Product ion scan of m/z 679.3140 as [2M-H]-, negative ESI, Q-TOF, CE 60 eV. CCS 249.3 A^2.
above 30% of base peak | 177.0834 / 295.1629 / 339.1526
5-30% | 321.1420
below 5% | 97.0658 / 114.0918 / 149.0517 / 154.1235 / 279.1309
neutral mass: 340.1598
formula: C17H22F2N2O3
rdbe: 7
smiles: CC(C)(CC(=O)O)CC(=O)NC1CCN(c2ccc(F)cc2F)C1
